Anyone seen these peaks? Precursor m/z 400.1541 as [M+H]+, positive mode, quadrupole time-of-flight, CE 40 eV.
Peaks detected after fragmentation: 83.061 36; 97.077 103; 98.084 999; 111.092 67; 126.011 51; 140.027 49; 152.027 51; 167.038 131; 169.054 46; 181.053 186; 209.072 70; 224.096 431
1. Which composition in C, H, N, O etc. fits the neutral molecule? C20H22ClN5O2
2. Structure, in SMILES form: COc1ccc(-c2noc(CN3CCN(Cc4ncccc4Cl)CC3)n2)cc1
